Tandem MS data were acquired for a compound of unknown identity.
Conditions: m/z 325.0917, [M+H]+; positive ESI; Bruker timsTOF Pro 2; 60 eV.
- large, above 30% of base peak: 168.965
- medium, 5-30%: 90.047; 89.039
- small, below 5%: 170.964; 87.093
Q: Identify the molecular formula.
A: C15H21BrN2O
Q: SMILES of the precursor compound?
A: CCC(Cc1ccccc1Br)C(=O)N1CCC(N)C1
Q: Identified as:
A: 1-[(3R)-3-aminopyrrolidin-1-yl]-2-[(2-bromophenyl)methyl]butan-1-one
